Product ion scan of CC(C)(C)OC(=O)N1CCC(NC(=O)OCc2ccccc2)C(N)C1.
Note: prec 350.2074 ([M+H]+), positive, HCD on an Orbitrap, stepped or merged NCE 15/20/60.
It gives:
57.070 2
91.054 100
206.165 2
250.155 19
294.145 65
350.208 5
